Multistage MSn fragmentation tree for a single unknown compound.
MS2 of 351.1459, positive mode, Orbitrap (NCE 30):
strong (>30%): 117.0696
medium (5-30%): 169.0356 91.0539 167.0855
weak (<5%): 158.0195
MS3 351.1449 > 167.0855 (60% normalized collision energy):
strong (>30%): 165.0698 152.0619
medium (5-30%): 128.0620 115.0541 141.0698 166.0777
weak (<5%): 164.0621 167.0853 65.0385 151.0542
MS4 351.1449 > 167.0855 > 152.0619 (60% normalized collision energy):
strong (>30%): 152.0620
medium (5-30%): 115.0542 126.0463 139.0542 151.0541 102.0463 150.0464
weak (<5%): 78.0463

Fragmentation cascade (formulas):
C19H19N4O3+ -(C6H8N4O3)-> C13H11+ -(CH3)-> C12H8+
- What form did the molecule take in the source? [M+H]+
- Identify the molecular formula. C19H18N4O3
- Tentative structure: O=C(NCCC(c1ccccc1)c1ccccc1)c1n[nH]c(=O)[nH]c1=O
- Structure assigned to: N-(3,3-diphenylpropyl)-3,5-dioxo-2,3,4,5-tetrahydro-1,2,4-triazine-6-carboxamide
